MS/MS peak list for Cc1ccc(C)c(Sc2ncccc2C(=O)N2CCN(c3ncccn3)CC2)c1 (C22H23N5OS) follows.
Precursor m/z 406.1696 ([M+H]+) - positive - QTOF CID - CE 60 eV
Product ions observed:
242.0640 <1.000> [C14H12NOS+] | 199.0455 <0.649> [C12H9NS+] | 227.0406 <0.625> | 214.0691 <0.494> [C13H12NS+] | 198.0381 <0.392> [C12H8NS+] | 138.0015 <0.303> [C6H4NOS+] | 148.0876 <0.294> [C8H10N3+] | 210.0916 <0.291> | 181.0888 <0.241> | 110.0064 <0.217> [C5H4NS+] | 179.0281 <0.202> [C8H7N2OS+]
Collision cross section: 203.1
